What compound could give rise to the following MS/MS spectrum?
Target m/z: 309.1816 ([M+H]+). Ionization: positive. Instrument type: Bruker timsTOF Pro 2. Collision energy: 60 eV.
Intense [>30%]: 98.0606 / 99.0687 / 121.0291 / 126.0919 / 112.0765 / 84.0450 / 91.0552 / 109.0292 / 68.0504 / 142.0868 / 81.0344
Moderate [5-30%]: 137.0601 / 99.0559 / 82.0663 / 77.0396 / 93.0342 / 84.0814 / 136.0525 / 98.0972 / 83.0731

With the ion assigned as [M+H]+, the free molecule has mass 309.1816 - 1.0073 = 308.1743.
22 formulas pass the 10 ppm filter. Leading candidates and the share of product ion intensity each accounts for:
C16H24N2O4 +2.3 ppm, 100%
C14H21FN6O -5.7 ppm, 83%
C9H21FN8O3 +7.3 ppm, 79%
C11H22F2N6O2 -9.4 ppm, 79%
Second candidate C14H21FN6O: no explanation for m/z 121.0291. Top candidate C16H24N2O4: C7H5O2+.
Taking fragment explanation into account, C16H24N2O4 ranks highest (+2.3 ppm; RDBE 6).
Breaking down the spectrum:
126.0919 C7H12NO+, loss of C9H13NO3
121.0291 C7H5O2+, loss of C9H20N2O2
112.0765 C6H10NO+, loss of C10H15NO3
109.0292 C6H5O2+, loss of C10H20N2O2
99.0687 C5H9NO+, loss of C11H16NO3
98.0606 C5H8NO+, loss of C11H17NO3
91.0552 C7H7+, loss of C9H18N2O4
84.0450 C4H6NO+, loss of C12H19NO3
68.0504 C4H6N+, loss of C12H19NO4
Annotation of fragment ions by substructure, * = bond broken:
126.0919 *CCN1CCOC(C)C1*
112.0765 *CN1CCOC(C)C1*
109.0292 *Oc1ccccc1O*
99.0687 *C1C(C)OCCN1*
We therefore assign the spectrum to CCOc1ccccc1OCCN1CCOC(C)C1C(N)=O, a compound of formula C16H24N2O4.
